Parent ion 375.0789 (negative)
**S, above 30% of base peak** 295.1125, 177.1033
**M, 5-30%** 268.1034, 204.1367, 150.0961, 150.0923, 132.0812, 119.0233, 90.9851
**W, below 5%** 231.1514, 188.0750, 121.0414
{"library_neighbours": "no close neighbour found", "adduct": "[M+Cl]-", "candidate_formulas": "C15H20N2O5S (+0.6 ppm), C13H22FO7P (+2.3 ppm), C18H25ClS2 (+2.6 ppm), C12H18F2N2O7 (+3.8 ppm); 84 CHNOPSFCl formulas within 10 ppm", "formula": "C15H20N2O5S", "groups": "carboxylic acid; amide; sulfone; pyridine", "smiles": "CCCCN(C(=O)c1ccc(C(=O)O)nc1)C1CCS(=O)(=O)C1", "name": "5-[butyl(1,1-dioxo-1lambda6-thiolan-3-yl)carbamoyl]pyridine-2-carboxylic acid", "instrument": "Bruker timsTOF Pro 2", "collision_energy": "40 eV", "ccs": "181.1"}
